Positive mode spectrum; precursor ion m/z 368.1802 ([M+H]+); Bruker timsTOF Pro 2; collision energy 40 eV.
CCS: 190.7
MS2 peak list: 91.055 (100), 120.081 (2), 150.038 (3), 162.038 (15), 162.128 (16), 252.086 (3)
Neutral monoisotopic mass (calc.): 367.1718. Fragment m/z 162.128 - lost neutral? C10H10N2OS. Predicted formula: C21H25N3OS. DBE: 11. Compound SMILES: CC(C)N(CC(=O)NCCc1nc2ccccc2s1)Cc1ccccc1.
